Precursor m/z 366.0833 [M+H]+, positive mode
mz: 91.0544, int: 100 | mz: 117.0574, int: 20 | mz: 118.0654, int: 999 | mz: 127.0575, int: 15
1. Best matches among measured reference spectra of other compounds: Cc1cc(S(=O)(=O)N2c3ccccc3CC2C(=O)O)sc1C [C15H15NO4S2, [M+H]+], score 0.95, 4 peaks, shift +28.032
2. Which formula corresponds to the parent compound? C17H19NO4S2
3. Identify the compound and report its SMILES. CC(C)(C)c1ccc(S(=O)(=O)N2c3ccccc3CC2C(=O)O)s1
4. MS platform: Bruker timsTOF Pro 2
5. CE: 60 eV
6. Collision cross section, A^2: 178.4
